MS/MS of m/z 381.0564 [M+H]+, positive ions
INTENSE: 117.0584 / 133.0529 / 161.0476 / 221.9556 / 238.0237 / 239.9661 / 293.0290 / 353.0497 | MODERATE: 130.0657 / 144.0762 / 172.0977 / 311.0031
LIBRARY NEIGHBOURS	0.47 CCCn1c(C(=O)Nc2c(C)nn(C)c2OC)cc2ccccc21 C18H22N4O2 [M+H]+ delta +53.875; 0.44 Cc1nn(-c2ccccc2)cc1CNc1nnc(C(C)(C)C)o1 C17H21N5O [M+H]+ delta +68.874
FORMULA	C15H17BrN4O3
FRAGMENTS	161.0476 C7H5N4O+, 133.0529 C6H5N4+
SMILES	CC(C)N(CCC(=O)O)C(=O)c1cn(-c2ccccc2Br)nn1
INSTRUMENT	Bruker timsTOF Pro 2
COLLISION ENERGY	20/40/60 eV combined
CCS	178.8
